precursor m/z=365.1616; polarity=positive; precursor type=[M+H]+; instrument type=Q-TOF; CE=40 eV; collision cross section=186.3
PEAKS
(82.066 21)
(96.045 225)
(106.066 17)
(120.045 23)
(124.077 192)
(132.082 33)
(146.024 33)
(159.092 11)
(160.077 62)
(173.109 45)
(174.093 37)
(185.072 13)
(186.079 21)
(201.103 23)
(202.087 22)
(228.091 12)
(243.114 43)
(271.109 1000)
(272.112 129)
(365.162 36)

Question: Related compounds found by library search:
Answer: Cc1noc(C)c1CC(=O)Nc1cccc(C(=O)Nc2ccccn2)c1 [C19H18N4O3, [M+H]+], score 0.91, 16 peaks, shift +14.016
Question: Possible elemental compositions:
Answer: C14H25ClF4N2O2 (+0.7 ppm), C20H20N4O3 (+2.2 ppm), C20H23ClF2N2 (+7.0 ppm); 81 CHNOPSFCl formulas within 10 ppm
Question: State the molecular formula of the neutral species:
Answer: C20H20N4O3
Question: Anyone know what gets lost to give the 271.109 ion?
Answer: C5H6N2
Question: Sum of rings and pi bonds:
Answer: 13
Question: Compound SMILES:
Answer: c1(NC(=O)c2cccc(NC(=O)C(C)c3c(C)noc3C)c2)ccccn1
